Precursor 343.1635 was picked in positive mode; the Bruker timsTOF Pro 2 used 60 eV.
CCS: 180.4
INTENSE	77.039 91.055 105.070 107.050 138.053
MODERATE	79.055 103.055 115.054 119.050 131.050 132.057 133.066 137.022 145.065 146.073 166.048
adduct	[M+H]+
formula	C17H21F3N2O2
fragments	138.053 C5H7F3N+; 105.070 C8H9+; 91.055 C7H7+; 79.055 C6H7+; 77.039 C6H5+
diagnostic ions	91.055 = benzyl/tropylium, 77.039 = phenyl
groups	amide, secondary amine, benzene ring, pyrrolidine, trifluoromethyl
smiles	O(c1ccccc1CNC(=O)C1CNCC1C(F)(F)F)C1CCC1
